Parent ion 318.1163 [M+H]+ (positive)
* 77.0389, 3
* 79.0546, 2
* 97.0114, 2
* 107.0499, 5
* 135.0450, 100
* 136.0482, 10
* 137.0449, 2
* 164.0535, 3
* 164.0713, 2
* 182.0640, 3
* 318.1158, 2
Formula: C17H19NO3S
Precursor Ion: C17H20NO3S+
Fragments: 182.0640 C9H12NOS+; 164.0535 C9H10NS+; 135.0450 C8H7O2+; 107.0499 C7H7O+; 77.0389 C6H5+
Rdbe: 9
Name: 3-{[(3S,4R)-3-(hydroxymethyl)-4-(thiophen-3-yl)pyrrolidin-1-yl]methyl}benzoic acid
Smiles: O=C(O)c1cccc(CN2CC(CO)C(c3ccsc3)C2)c1
Instrument: Bruker timsTOF Pro 2
Collision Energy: 40 eV
Ccs: 176.9
